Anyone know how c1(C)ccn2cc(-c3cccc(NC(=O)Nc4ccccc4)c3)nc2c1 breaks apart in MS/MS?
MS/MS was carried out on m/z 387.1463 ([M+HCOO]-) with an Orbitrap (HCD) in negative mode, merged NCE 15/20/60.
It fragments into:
44.998	30
92.050	65
222.103	92
248.082	4
341.140	100
